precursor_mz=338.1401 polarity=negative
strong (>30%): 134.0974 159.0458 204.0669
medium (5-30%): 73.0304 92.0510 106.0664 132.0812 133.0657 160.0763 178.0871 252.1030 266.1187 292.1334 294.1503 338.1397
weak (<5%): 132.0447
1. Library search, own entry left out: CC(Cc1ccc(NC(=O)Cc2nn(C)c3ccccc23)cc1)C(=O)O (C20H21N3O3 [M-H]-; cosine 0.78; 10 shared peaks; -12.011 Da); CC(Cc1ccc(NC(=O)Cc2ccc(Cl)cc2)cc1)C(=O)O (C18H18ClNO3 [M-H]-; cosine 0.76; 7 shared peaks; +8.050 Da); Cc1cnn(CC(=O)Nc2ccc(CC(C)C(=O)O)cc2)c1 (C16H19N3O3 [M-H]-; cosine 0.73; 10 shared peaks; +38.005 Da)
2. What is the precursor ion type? [M-H]-
3. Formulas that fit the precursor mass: C11H23FN5O4P (+0.6 ppm), C20H21NO4 (+0.9 ppm), C10H19F2N7O4 (+2.1 ppm), C18H18FN5O (-6.4 ppm), C10H22ClF4N5O (+7.3 ppm); 47 CHNOPSFCl formulas within 10 ppm
4. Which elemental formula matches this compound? C20H21NO4
5. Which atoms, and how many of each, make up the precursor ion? C20H20NO4-
6. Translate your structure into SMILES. C(C(=O)Nc1ccc(CC(C)C(=O)O)cc1)c1ccc2c(c1)CCO2
7. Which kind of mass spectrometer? Bruker timsTOF Pro 2
8. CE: 40 eV
9. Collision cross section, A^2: 176.6
